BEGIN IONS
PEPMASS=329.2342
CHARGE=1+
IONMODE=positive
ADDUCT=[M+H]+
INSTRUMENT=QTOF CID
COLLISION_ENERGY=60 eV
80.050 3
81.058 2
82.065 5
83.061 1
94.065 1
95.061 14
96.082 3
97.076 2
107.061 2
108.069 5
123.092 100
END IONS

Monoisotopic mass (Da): 328.2263
Best-matching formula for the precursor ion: C19H29N4O+
Q: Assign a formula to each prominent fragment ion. 123.092 C7H11N2+, 95.061 C5H7N2+, 82.065 C5H8N+
Ion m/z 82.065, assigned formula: C5H8N+
Which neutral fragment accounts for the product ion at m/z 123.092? C12H18N2O
Formula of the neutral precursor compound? C19H28N4O
What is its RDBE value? 8
Functional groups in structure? secondary amine; tertiary amine; benzene ring; morpholine; pyrazole
2D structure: C1COC(CNCc2cn(C)nc2CC)C(c2ccccc2)N1C
